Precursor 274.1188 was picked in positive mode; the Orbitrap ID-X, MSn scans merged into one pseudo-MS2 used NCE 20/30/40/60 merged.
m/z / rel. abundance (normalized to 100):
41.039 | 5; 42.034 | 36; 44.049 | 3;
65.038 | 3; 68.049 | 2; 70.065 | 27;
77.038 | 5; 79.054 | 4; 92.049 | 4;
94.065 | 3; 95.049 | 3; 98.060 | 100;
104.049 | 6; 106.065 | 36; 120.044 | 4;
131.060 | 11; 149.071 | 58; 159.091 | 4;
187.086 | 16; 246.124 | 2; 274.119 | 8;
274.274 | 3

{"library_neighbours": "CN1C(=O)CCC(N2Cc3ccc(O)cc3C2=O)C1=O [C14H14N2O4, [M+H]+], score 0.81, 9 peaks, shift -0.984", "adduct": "[M+H]+", "formula": "C14H15N3O3", "fragments": "149.071 C8H9N2O+; 98.060 C5H8NO+; 42.034 C2H4N+", "groups": "lactam; imide; aniline nitrogen; benzene ring", "smiles": "CN1C(=O)CCC(N2Cc3c(N)cccc3C2=O)C1=O"}
